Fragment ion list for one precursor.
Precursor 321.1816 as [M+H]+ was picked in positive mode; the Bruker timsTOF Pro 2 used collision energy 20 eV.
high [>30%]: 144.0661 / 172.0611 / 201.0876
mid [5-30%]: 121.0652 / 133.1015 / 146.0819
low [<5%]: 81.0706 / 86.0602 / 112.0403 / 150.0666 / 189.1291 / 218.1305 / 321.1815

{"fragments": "201.0876 C8H13N2O4+; 172.0611 C7H10NO4+; 144.0661 C6H10NO3+", "formula": "C17H24N2O4", "rdbe": "7", "name": "methyl 4-{[(2,4,6-trimethylphenyl)methyl]carbamoyl}morpholine-2-carboxylate", "smiles": "COC(=O)C1CN(C(=O)NCc2c(C)cc(C)cc2C)CCO1"}
